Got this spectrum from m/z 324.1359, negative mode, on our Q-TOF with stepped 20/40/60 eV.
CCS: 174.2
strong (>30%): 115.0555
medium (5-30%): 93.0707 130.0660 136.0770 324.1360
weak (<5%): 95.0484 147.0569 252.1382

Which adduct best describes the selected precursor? [M-H]-
What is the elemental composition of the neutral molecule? C18H19N3O3
Detected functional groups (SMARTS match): carboxylic acid, amide, benzene ring, alkyne
Putative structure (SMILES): C#CCCC1(CCC(=O)NC2CC(C(=O)O)c3ccccc32)N=N1
